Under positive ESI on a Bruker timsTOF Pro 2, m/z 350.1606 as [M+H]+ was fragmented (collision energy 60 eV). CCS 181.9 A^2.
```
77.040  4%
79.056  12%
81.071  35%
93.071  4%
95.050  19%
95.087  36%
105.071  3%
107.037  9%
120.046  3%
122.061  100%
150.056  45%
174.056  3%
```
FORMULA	C18H23NO6
PRECURSOR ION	C18H24NO6+
DIAGNOSTIC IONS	77.040 = phenyl
SMILES	C1CCCCC1(CC(=O)Nc1ccc(OC)cc1C(=O)OC)C(=O)O
